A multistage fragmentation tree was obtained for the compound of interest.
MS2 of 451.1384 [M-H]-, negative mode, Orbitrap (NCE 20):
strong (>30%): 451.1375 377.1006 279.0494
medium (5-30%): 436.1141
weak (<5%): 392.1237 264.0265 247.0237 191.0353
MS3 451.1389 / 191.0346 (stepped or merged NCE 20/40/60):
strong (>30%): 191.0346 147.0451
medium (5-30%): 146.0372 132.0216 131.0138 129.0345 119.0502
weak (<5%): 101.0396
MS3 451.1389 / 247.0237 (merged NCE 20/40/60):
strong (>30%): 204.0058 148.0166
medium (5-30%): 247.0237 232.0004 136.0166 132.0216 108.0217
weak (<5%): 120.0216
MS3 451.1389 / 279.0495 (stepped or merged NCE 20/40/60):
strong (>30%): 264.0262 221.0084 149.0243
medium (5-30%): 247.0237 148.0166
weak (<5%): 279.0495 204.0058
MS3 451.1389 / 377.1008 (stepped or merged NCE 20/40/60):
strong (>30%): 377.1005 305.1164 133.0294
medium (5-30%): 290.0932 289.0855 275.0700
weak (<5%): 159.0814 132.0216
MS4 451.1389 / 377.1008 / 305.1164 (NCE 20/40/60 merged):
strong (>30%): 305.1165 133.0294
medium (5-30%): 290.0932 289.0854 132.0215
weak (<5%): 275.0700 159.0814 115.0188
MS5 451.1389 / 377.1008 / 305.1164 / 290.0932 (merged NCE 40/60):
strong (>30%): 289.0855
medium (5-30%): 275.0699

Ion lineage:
C25H23O8-, minus C15H16O4 gives C10H7O4-
C25H23O8-, minus C13H16O2 gives C12H7O6-
C25H23O8-, minus C12H12O gives C13H11O7-
C25H23O8-, minus C3H6O2 gives C22H17O6-, minus C2O3 gives C20H17O3-, minus CH3 gives C19H14O3-
Question: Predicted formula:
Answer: C25H24O8
Question: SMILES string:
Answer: COC(=O)C1(Cc2ccc3c(c2)C=CC(C)(C)O3)OC(=O)C(OC)=C1c1ccc(O)c(O)c1
